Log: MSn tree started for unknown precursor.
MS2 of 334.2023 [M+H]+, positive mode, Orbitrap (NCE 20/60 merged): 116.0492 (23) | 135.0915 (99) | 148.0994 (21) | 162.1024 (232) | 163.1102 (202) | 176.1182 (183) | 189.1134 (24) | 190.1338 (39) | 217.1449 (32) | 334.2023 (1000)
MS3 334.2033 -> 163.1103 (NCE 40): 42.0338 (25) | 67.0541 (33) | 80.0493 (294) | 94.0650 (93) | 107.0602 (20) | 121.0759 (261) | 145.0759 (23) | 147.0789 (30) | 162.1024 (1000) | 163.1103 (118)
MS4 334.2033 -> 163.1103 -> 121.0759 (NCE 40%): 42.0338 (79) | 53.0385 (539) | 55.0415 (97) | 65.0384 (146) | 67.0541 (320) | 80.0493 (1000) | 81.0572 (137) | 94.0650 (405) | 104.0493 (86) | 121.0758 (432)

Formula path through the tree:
C20H24N5+ -(C11H11N2)-> C9H13N3+ -(C2H4N)-> C7H9N2+
What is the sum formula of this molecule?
C20H23N5
Please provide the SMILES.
c1cc(C#N)ccc1CN1CCN(c2nc(C)nc3c2CCC3)CC1
Compound:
4-[(4-{2-methyl-5H,6H,7H-cyclopenta[d]pyrimidin-4-yl}piperazin-1-yl)methyl]benzonitrile
